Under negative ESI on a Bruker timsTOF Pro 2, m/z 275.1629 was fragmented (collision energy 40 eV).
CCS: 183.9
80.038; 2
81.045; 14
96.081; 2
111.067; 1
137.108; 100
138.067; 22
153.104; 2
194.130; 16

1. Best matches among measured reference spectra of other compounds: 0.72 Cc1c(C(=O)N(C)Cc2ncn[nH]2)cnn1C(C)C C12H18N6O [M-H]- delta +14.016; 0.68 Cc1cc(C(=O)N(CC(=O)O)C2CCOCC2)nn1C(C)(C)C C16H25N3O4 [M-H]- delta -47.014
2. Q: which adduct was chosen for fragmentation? [M-H]-
3. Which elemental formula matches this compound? C13H20N6O
4. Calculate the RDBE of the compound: 7
5. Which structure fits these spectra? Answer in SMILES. c1(CN(C)C(=O)c2cn(C(C)(C)C)nc2C)nnc[nH]1
